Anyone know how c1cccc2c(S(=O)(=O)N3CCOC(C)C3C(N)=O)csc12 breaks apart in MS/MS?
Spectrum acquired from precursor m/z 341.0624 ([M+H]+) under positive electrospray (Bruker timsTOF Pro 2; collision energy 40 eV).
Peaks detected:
#,m/z (Th),RelativeIntensity
1,89.0393,7
2,98.0609,100
3,100.0763,5
4,121.0112,3
5,133.0114,42
6,149.0060,37
7,196.9735,17
